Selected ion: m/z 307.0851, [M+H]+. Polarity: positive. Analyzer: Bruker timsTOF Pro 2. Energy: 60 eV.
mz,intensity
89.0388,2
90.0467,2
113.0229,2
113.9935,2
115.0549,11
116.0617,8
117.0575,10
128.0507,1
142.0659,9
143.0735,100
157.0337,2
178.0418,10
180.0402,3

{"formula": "C15H15ClN2O3", "groups": "carboxylic acid; amide; benzene ring; indole; aryl chloride", "smiles": "O=C(O)C1CC1C(=O)NCCc1c[nH]c2ccc(Cl)cc12"}
